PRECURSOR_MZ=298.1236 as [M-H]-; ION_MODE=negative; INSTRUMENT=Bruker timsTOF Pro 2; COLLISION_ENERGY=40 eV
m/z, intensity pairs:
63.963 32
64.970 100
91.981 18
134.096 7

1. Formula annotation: C13H21N3O3S
2. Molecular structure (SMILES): Cc1cc(C)c(NC(=O)CNS(=O)(=O)N(C)C)c(C)c1
3. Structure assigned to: 2-[(dimethylsulfamoyl)amino]-N-(2,4,6-trimethylphenyl)acetamide
